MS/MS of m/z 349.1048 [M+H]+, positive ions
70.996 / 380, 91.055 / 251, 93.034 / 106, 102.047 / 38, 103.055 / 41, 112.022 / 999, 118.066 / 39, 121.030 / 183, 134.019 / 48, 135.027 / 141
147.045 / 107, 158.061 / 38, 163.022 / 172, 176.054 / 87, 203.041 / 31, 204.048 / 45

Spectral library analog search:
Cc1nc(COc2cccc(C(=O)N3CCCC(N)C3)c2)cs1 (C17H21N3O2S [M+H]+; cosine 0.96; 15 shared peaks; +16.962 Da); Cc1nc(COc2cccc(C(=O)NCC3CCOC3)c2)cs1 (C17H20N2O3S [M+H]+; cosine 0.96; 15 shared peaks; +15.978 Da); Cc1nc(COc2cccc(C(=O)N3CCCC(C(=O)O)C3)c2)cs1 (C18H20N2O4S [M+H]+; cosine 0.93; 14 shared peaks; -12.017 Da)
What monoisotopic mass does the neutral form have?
348.0966
Molecular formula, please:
C17H20N2O2S2
Tentative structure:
c1sc(C)nc1COc1cccc(C(=O)N2CCSC(C)C2)c1
Instrument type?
Bruker timsTOF Pro 2
CE:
60 eV
CCS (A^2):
179.4
